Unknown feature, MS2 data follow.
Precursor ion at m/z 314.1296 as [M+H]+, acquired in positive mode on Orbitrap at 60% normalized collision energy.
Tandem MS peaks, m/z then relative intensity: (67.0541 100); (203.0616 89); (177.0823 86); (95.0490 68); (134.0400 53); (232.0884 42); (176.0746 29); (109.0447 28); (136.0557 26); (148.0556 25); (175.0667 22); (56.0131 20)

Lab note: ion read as [M+H]+, so M = 314.1296 - 1.0073 = 313.1223 Da.
Formula: C17H16FN3O2, -1.1 ppm, RDBE 11 (one of 21 candidates at 5 ppm).
Interpreting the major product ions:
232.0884 C12H11FN3O+, loss of C5H6O
203.0616 C11H8FN2O+, loss of C6H9NO
177.0823 C10H10FN2+, loss of C7H7NO2
176.0746 C10H9FN2+, loss of C7H8NO2
175.0667 C10H8FN2+, loss of C7H9NO2
109.0447 C7H6F+, loss of C10H11N3O2; fluorobenzyl
95.0490 C6H7O+, loss of C11H10FN3O
67.0541 C5H7+, loss of C12H10FN3O2
56.0131 C2H2NO+, loss of C15H15FN2O
Substructure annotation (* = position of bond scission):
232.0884 *CNC(=O)c1cc(-c2ccc(F)cc2)nn1C
203.0616 *C(=O)c1cc(-c2ccc(F)cc2)nn1C
177.0823 *c1cc(-c2ccc(F)cc2)nn1C
176.0746 *c1cc(-c2ccc(F)cc2)nn1C
The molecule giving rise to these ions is Cn1nc(-c2ccc(F)cc2)cc1C(=O)NCCc1ccoc1 (C17H16FN3O2).
